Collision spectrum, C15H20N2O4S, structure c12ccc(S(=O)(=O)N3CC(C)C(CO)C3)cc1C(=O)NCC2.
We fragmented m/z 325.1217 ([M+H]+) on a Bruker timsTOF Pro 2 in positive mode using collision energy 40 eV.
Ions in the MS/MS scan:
30-100%	118.066 146.061
5-30%	91.055 210.023
0-5%	96.082 114.092 117.058 212.039
CCS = 170.3
